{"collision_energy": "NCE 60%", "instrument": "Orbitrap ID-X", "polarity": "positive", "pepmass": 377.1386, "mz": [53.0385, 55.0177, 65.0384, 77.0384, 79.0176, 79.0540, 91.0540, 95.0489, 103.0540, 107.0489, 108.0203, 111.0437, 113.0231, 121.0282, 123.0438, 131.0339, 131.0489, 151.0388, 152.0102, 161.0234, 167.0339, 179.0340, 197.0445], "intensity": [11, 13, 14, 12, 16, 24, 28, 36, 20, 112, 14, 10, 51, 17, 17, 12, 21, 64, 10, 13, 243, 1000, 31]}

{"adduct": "[M+H]+", "formula": "C23H20O5", "groups": "ketone, phenol, methoxy, benzene ring", "name": "2',4'-dihydroxy-3'-(2-hydroxy benzyl)-6'-methoxy chalcone", "smiles": "COc1cc(O)c(Cc2ccccc2O)c(O)c1C(=O)C=Cc1ccccc1"}
